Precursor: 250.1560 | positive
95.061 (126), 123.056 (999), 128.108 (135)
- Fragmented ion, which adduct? [M+H]+
- neutral_monoisotopic_mass: 249.1477
- Formula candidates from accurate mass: C10H20FN3O3 (-0.6 ppm), C13H19N3O2 (+4.0 ppm), C8H20ClN7 (+7.4 ppm); 6 CHNOPSFCl formulas within 10 ppm
- Identify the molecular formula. C13H19N3O2
- Fragment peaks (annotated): 128.108 C7H14NO+; 123.056 C6H7N2O+; 95.061 C5H7N2+
- Annotation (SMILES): c1[nH]c(CC)nc1C(=O)N1CCC2(CCOC2)C1
- MS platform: Bruker timsTOF Pro 2
- Which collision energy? 40 eV
- CCS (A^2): 161.6
